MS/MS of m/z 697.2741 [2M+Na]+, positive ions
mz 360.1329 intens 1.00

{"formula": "C19H19N3O3", "instrument": "Bruker timsTOF Pro 2", "collision_energy": "20 eV", "ccs": "268.4"}
